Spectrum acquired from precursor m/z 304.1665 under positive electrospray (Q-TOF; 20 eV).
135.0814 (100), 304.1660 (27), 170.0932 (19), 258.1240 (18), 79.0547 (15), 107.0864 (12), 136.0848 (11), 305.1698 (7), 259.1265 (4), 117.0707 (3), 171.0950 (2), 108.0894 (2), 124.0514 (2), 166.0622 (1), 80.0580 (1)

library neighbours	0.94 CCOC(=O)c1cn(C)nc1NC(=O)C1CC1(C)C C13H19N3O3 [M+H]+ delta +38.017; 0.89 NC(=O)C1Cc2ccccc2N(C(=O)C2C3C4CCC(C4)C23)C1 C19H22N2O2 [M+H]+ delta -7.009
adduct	[M+H]+
neutral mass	303.1583
candidate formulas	C9H21N9OS (+0.8 ppm), C16H21N3O3 (+3.1 ppm), C16H21F4N (-5.9 ppm), C13H25N3O3S (-8.0 ppm), C13H22F5NO (-9.7 ppm); 21 CHNOPSFCl formulas within 10 ppm
formula	C16H21N3O3
precursor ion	C16H22N3O3+
fragments	258.1240 C14H16N3O2+, 170.0932 C7H12N3O2+, 135.0814 C9H11O+, 107.0864 C8H11+, 79.0547 C6H7+
smiles	CCOC(=O)c1cn(C)nc1NC(=O)C1C2C3CCC(C3)C12
